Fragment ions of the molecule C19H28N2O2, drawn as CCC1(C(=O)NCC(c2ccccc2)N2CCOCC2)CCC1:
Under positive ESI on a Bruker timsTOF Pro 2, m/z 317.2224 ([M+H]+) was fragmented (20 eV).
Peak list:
strong (>30%): 230.1546
medium (5-30%): 83.0854 111.0807 317.2226
